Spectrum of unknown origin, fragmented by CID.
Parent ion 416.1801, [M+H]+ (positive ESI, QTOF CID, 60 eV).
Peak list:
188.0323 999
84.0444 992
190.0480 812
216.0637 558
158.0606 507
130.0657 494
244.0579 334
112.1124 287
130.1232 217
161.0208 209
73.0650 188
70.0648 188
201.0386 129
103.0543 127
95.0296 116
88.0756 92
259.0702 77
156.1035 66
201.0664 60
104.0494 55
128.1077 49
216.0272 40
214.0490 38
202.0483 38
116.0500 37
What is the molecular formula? C19H24F3N3O4
Q: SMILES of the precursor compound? CCC1CN(C(=O)NC2CCN(c3cccc(OC(F)(F)F)c3)C2=O)CC(C)O1
